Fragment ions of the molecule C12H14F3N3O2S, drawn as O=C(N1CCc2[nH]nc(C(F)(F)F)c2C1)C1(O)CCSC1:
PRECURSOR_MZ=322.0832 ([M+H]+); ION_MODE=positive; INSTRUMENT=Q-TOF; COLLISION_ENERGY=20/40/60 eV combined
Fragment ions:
155.0428 / 20
163.0489 / 17 "C6H6F3N2+"
175.0488 / 21 "C7H6F3N2+"
190.0608 / 23 "C9H8N3O2+"
192.0752 / 100 "C7H9F3N3+"
198.0481 / 22
218.0542 / 65 "C8H7F3N3O+"
322.0832 / 23 "C12H15F3N3O2S+"
Collision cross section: 170.1
